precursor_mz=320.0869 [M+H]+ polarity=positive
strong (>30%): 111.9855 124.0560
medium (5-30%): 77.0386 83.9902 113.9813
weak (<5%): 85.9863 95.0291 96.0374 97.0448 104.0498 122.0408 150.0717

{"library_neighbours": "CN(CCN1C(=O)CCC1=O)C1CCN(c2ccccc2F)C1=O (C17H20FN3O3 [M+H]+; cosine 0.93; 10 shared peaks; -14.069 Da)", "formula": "C15H14FN3O2S", "smiles": "CN(C(=O)c1cscn1)C1CCN(c2ccccc2F)C1=O", "instrument": "Bruker timsTOF Pro 2", "collision_energy": "60 eV", "ccs": "168.6"}
